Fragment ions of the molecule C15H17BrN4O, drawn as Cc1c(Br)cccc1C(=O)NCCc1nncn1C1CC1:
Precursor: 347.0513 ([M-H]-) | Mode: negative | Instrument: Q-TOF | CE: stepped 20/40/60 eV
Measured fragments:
78.9187:680[Br-] 82.0418:388[C3H4N3-] 137.0480:76[C5H5N4O-] 177.0788:132[C8H9N4O-] 211.9716:90[C8H7BrNO-] 307.0184:33[C12H12BrN4O-] 347.0500:999[C15H16BrN4O-]
Collision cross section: 174.7
